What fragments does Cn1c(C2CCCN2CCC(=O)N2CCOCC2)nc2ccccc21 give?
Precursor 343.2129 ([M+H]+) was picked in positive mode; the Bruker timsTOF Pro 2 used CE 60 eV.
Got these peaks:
{"peaks": [[70.0288, 26], [82.0652, 65], [84.0809, 3], [114.0553, 67], [114.0919, 8], [133.0765, 11], [142.0870, 100], [211.1443, 4]]}
CCS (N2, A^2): 183.2
